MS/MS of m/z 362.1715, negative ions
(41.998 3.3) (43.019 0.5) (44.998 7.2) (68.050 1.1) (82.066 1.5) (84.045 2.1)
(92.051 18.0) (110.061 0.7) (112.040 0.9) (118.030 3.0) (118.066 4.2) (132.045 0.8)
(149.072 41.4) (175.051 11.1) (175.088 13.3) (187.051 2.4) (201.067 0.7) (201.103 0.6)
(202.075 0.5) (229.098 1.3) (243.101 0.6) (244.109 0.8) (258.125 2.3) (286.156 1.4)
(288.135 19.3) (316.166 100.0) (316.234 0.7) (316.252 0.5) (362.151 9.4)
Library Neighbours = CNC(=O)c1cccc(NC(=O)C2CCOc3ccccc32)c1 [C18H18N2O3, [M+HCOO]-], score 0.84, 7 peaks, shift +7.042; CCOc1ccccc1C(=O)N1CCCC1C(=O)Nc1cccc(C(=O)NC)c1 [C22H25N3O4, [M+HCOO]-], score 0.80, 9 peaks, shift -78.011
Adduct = [M+HCOO]-
Formula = C17H23N3O3
Precursor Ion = C18H24N3O5-
Fragments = 316.166 C17H22N3O3-; 288.135 C15H18N3O3-; 175.088 C10H11N2O-; 149.072 C8H9N2O-; 92.051 C6H6N-
Diagnostic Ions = 41.998 = cyanate
Smiles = CNC(=O)c1cccc(NC(=O)C2(N3CCOCC3)CCC2)c1
Instrument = Orbitrap ID-X, MSn scans merged into one pseudo-MS2
Collision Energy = merged NCE 20/30/40/60
